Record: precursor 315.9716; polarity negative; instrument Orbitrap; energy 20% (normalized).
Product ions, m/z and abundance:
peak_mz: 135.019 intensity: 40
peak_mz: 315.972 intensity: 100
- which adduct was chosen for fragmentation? [M-H]-
- Molecular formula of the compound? C13H8BrN3O2
- Top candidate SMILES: O=c1[nH]cccc1-c1nc(-c2ccccc2Br)no1
- Name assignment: 3-[3-(2-BROMOPHENYL)-1,2,4-OXADIAZOL-5-YL]-1,2-DIHYDROPYRIDIN-2-ONE
